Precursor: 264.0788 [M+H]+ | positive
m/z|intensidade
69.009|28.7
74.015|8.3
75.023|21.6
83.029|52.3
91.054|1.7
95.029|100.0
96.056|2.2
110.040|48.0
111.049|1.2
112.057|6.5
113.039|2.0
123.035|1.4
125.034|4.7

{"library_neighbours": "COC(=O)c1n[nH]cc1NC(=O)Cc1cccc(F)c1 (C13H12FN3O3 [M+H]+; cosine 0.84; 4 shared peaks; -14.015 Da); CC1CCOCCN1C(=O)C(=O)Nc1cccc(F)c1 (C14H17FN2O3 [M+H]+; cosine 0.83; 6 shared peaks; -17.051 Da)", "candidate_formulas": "C6H16Cl2FN5O (-0.3 ppm), C12H10FN3O3 (+3.4 ppm), C7H16F2NO5P (-7.2 ppm); 28 CHNOPSFCl formulas within 10 ppm", "formula": "C12H10FN3O3", "fragments": "125.034 C5H5N2O2+, 112.057 C6H7FN+, 110.040 C6H5FN+, 95.029 C6H4F+, 75.023 C6H3+, 69.009 C2HN2O+", "smiles": "Cc1conc1NC(=O)C(=O)Nc1cccc(F)c1", "instrument": "Bruker timsTOF Pro 2", "collision_energy": "60 eV", "ccs": "160.0"}
